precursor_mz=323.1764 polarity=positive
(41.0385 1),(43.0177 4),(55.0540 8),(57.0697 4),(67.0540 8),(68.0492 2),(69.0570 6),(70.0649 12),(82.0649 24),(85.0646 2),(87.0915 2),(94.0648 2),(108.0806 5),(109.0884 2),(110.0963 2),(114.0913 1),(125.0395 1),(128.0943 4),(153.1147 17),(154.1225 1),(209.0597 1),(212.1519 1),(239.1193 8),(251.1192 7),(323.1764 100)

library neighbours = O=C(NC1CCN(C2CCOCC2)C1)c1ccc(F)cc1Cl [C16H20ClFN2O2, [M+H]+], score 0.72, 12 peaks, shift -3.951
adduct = [M+H]+
candidate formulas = C15H25F3N2S (+0.2 ppm), C17H23FN2O3 (-0.5 ppm), C13H22N8S (+1.0 ppm), C12H24ClFN6O (+2.2 ppm), C20H22N2O2 (+3.1 ppm); 15 CHNOPSFCl formulas within 5 ppm
formula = C17H23FN2O3
fragments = 153.1147 C9H15NO+, 82.0649 C5H8N+, 70.0649 C4H8N+
smiles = O=C(COc1ccc(F)cc1)NC1CCN(C2CCOCC2)C1
instrument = Orbitrap ID-X
collision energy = stepped or merged NCE 20/45/60
